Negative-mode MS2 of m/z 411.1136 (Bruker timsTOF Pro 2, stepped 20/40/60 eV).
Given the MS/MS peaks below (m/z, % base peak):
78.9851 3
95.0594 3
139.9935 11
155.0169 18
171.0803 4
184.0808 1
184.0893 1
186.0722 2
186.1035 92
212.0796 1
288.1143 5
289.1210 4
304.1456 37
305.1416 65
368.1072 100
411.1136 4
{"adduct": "[M-H]-", "neutral_mass": "412.1205", "fragments": "368.1072 C19H18N3O3S-, 288.1143 C18H14N3O-, 186.1035 C11H12N3-, 155.0169 C7H7O2S-", "neutral_losses": "CHNO (isocyanic acid) to 368.1072", "formula": "C20H20N4O4S", "smiles": "Cc1cc(C)n(-c2cccc(NC(=O)c3ccc(S(=O)(=O)CC(N)=O)cc3)c2)n1"}
